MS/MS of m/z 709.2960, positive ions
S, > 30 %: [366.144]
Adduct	[2M+Na]+
Formula	C18H21N3O4
Rdbe	10
Instrument	Bruker timsTOF Pro 2
Collision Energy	40 eV
Ccs	268.0
